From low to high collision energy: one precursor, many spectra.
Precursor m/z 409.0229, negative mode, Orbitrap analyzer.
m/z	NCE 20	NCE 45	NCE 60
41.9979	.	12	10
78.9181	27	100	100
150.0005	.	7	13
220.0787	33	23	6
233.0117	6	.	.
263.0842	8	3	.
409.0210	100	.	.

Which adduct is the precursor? [M-H]-. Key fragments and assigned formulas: 41.9979 CNO-. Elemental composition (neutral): C17H19BrN2O3S. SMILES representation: c12sc(NC(=O)c3ccc(Br)o3)c(C(N)=O)c1CCC(CCC)C2.
